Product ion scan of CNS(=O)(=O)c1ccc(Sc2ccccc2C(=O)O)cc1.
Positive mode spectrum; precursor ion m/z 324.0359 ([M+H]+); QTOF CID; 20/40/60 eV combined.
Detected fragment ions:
93.035(11);102.094(15);109.011(14);
109.029(17);137.007(23);139.054(16);
140.051(6);158.096(11);184.037(6);
185.038(9);213.036(20);213.041(16);
229.033(100);229.058(17);245.024(14);
276.997(13);292.992(6)
Ion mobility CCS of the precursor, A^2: 173.3
